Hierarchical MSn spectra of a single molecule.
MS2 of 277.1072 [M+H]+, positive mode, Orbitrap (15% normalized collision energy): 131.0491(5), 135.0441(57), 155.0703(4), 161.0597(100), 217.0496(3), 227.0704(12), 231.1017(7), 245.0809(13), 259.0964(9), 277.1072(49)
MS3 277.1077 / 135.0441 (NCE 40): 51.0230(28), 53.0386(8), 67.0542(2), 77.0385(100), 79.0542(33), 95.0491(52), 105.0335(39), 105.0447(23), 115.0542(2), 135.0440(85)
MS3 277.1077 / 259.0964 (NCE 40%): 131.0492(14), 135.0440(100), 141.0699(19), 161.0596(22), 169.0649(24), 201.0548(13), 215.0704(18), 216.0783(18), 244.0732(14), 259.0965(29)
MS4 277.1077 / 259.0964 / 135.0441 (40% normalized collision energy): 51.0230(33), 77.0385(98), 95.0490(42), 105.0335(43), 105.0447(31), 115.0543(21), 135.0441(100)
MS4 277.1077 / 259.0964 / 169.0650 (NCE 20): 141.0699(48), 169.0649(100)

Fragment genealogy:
C15H17O5+, minus C7H10O3 gives C8H7O2+
C15H17O5+, minus H2O gives C15H15O4+, minus C7H8O2 gives C8H7O2+
C15H17O5+, minus H2O gives C15H15O4+, minus C3H6O3 gives C12H9O+
Q: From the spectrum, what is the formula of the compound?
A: C15H16O5
Q: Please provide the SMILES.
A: COC1=CC(=O)OC(CCc2ccc3c(c2)OCO3)C1
Q: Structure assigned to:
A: Dihydromethysticin
